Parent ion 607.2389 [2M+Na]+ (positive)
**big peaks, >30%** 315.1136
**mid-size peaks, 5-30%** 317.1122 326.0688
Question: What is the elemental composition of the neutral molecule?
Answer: C15H20N2O2S
Question: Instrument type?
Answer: Bruker timsTOF Pro 2
Question: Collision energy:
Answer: 40 eV
Question: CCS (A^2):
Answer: 245.4
